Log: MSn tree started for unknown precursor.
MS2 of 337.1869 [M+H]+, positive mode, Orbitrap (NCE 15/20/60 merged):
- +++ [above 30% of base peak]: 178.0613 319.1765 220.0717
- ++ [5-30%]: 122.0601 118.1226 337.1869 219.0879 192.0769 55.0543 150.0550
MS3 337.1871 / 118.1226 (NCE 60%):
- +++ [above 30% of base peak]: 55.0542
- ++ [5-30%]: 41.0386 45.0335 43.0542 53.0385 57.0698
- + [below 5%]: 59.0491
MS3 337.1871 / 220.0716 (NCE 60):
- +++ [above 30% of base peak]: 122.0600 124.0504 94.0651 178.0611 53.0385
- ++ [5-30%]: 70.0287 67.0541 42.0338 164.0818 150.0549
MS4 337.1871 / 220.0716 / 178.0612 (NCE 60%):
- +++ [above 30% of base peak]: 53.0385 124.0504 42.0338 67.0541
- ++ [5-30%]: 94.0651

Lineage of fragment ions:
C16H25N4O4+, minus C10H9N3O3 gives C6H16NO+
C16H25N4O4+, minus C6H15NO gives C10H10N3O3+, minus C2H2O gives C8H8N3O2+
formula: C16H24N4O4
smiles: CCC(C)C(CO)NC(=O)CCc1c(C)[nH]c2cc(=O)[nH]n2c1=O
